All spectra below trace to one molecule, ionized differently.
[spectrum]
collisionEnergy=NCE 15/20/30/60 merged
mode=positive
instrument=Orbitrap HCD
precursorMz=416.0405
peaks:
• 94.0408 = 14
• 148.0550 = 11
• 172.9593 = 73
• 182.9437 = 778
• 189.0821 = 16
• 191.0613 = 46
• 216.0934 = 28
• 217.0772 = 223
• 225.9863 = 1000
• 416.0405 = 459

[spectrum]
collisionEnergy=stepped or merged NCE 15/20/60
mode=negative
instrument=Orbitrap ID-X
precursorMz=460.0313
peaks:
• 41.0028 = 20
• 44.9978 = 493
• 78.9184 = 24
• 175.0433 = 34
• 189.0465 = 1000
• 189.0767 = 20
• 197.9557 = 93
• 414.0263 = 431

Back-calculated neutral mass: 415.0332 from 416.0405 as [M+H]+; 415.0331 from 460.0313 as [M+HCOO]-.
Formula: C19H15BrFN3O2
Fragments: from the [M+H]+ precursor, 225.9863 C9H9BrNO+, 217.0772 C12H10FN2O+, 191.0613 C10H8FN2O+, 182.9437 C7H4BrO+
Smiles: O=C(NCCn1nc(-c2ccc(F)cc2)ccc1=O)c1cccc(Br)c1
